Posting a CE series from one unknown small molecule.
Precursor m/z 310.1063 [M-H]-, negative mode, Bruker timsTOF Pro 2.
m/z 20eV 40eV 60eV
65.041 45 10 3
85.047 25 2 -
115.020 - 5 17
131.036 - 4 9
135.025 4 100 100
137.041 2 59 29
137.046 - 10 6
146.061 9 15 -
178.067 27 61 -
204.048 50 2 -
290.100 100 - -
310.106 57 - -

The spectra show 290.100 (C16H14F2NO2-) as the strongest signal at low energy, with 135.025 (C8H4FO-) taking its place at high energy.
Key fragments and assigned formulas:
290.100 C16H14F2NO2-, 204.048 C11H7FNO2-, 146.061 C9H8NO-, 137.041 C8H6FO-, 135.025 C8H4FO-, 85.047 C5H6F-
Which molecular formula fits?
C16H16F3NO2
Putative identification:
2-(3,3-difluorocyclobutyl)-N-[1-(5-fluoro-1-benzofuran-2-yl)ethyl]acetamide
Connectivity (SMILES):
CC(NC(=O)CC1CC(F)(F)C1)c1cc2cc(F)ccc2o1
